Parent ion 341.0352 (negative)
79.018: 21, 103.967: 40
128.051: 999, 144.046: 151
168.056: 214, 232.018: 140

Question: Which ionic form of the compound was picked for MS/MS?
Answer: [M-H]-
Question: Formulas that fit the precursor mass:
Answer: C15H10N4O4S (+0.6 ppm), C12H12Cl2N6O2 (+7.6 ppm), C9H14F4O7S (+8.3 ppm); 126 CHNOPSFCl formulas within 10 ppm
Question: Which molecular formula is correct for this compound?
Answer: C15H10N4O4S
Question: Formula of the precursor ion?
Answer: C15H9N4O4S-
Question: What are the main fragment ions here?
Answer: 128.051 C9H6N-
Question: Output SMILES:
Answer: O=S(=O)(Nc1nnc(-c2ccco2)o1)c1cccc2ncccc12
Question: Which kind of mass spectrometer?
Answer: Bruker timsTOF Pro 2
Question: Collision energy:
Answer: 60 eV
Question: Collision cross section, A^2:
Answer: 175.6
